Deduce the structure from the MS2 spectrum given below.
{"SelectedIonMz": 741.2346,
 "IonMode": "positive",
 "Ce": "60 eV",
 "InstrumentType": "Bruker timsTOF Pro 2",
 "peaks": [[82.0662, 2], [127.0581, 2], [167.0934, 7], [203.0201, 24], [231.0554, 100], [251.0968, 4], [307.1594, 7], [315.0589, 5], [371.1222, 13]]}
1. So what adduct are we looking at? [2M+H]+
2. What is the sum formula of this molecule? C15H22N4O3S2
3. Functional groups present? sulfonamide, piperidine, thiophene
4. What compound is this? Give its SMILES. CC(C)(C)c1ccc(S(=O)(=O)N2CCC(c3nc(=O)[nH][nH]3)CC2)s1
